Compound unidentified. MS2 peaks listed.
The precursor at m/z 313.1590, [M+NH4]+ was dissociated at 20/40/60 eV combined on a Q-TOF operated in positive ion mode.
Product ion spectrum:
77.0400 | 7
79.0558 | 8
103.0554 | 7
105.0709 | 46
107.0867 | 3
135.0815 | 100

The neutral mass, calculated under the [M+NH4]+ assumption, is 313.1590 - 18.0338 = 295.1252 Da.
formula_candidates=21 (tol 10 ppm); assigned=C15H21NO3S; error=+3.3 ppm; rdbe=6
Candidate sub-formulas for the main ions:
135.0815 C9H11O+, loss of C6H14N2O2S
107.0867 C8H11+, loss of C7H14N2O3S
105.0709 C8H9+, loss of C7H16N2O3S
103.0554 C8H7+, loss of C7H18N2O3S
79.0558 C6H7+, loss of C9H18N2O3S
77.0400 C6H5+, loss of C9H20N2O3S; phenyl
Annotated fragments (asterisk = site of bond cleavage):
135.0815 *Cc1cc(C)ccc1OC
107.0867 *Cc1cc(C)ccc1*
105.0709 *Cc1cc(C)ccc1*
103.0554 *Cc1cc(C)ccc1*
The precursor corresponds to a C15H21NO3S species with structure COc1ccc(C)cc1CS(=O)(=O)CCC(C)(C)C#N.
